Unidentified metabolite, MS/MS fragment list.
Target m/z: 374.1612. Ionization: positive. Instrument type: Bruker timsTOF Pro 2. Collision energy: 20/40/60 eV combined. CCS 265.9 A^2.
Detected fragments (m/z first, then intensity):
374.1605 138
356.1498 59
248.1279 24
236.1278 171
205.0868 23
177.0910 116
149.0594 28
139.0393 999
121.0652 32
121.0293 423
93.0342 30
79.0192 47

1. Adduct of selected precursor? [M+H]+
2. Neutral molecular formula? C20H23NO6
3. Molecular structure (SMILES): CCOc1ccc2c(c1)CC(C(=O)N(C)Cc1cc(C(=O)O)c(C)o1)CO2
